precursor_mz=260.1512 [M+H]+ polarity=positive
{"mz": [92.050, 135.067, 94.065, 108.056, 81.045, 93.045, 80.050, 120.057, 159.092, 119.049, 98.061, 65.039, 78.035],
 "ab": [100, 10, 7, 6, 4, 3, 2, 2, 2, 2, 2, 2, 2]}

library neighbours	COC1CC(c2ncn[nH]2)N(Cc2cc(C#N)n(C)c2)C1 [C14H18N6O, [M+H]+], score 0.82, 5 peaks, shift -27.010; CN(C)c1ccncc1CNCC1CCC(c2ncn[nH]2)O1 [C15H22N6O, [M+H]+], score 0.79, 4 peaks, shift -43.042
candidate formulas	C13H17N5O (+2.4 ppm), C11H22N3O2P (-4.0 ppm), C13H25NS2 (+4.2 ppm), C12H21NO5 (+7.5 ppm); 8 CHNOPSFCl formulas within 10 ppm
formula	C13H17N5O
smiles	COC1CC(c2ncn[nH]2)N(Cc2cccnc2)C1
instrument	Bruker timsTOF Pro 2
collision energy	60 eV
ccs	157.0
